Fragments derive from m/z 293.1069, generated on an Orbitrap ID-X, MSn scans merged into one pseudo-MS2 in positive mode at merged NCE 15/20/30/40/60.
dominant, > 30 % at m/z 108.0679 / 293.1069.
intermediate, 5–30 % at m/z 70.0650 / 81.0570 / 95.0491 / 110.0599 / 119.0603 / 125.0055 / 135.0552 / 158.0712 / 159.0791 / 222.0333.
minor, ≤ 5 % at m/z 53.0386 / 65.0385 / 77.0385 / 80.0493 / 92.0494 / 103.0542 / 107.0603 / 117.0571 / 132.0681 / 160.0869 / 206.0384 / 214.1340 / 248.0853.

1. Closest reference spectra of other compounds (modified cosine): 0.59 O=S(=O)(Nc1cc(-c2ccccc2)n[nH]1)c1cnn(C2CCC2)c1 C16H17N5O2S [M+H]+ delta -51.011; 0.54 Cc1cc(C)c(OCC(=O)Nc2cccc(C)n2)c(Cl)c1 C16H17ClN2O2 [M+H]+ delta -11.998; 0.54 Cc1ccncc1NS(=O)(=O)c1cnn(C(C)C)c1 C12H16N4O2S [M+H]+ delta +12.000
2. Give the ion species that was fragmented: [M+H]+
3. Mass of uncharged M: 292.0994
4. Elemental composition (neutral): C13H16N4O2S
5. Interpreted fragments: 222.0333 C9H8N3O2S+, 159.0791 C9H9N3+, 158.0712 C9H8N3+, 80.0493 C5H6N+, 70.0650 C4H8N+
6. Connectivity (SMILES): Cc1ccnc(-n2cc(S(=O)(=O)NC3(C)CC3)cn2)c1
